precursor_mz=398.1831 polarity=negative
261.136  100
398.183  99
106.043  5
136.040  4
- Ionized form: [M-H]-
- Calc. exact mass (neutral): 399.1907
- Candidate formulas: C20H25N5O4 (-0.7 ppm), C19H28F2N3O2P (+4.1 ppm), C10H23F6N9O (-6.5 ppm), C12H30ClN9O2S (-7.0 ppm); 79 CHNOPSFCl formulas within 10 ppm
- Neutral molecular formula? C20H25N5O4
- What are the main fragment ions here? 261.136 C13H17N4O2-; 136.040 C7H6NO2-; 106.043 C5H4N3-
- Please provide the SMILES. Cc1cccc(C(=O)NCC2CCn3ncc(C(=O)NC(C)C)c3C2)c1[N+](=O)[O-]
- Instrument: Bruker timsTOF Pro 2
- Collision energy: 20 eV
- Collision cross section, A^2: 192.8
